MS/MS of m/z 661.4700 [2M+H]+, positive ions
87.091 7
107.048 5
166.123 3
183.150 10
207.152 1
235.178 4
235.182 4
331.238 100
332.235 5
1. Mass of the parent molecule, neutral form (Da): 330.2307
2. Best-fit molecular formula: C20H30N2O2
3. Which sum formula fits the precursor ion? C40H61N4O4+
4. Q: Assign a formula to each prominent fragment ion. 331.238 C20H31N2O2+, 183.150 C10H19N2O+, 87.091 C4H11N2+
5. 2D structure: CC(CCc1ccc(O)cc1)NC1CCN(C(=O)C2CCCC2)C1
6. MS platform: Bruker timsTOF Pro 2
7. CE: 20/40/60 eV combined
8. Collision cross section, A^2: 252.0
